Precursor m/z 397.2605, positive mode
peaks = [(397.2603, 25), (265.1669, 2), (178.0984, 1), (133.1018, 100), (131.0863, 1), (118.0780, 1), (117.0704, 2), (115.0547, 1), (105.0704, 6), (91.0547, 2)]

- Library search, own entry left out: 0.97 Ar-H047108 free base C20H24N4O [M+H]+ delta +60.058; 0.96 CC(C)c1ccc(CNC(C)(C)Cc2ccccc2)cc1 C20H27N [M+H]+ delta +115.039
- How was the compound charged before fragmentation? [M+H]+
- Predicted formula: C23H32N4O2
- What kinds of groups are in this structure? amide, secondary amine, benzene ring, morpholine, pyrazole
- Best-matching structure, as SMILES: Cc1cc(C)c(CNCC2CCn3ncc(C(=O)N4CCOCC4)c3C2)c(C)c1
- Instrument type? Bruker timsTOF Pro 2
- Collision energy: stepped 20/40/60 eV
- CCS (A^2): 195.9
